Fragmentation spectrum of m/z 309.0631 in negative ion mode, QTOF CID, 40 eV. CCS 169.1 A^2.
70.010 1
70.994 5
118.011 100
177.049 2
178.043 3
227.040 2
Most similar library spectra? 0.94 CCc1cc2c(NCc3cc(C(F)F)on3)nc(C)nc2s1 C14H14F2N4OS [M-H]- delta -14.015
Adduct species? [M-H]-
Neutral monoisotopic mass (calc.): 310.0700
Formulas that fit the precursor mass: C13H12F2N4OS (+1.3 ppm), C12H19FO4S2 (-1.6 ppm), C14H21Cl2FS (-6.9 ppm), C10H16F2N4OS2 (-9.6 ppm); 65 CHNOPSFCl formulas within 10 ppm
Which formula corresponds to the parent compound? C13H12F2N4OS
Main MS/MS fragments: 178.043 C8H8N3S-, 118.011 C4H2F2NO-
Which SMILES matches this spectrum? CCc1nc(NCc2cc(C(F)F)on2)c2ccsc2n1
Library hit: N-{[5-(difluoromethyl)-1,2-oxazol-3-yl]methyl}-2-ethylthieno[2,3-d]pyrimidin-4-amine
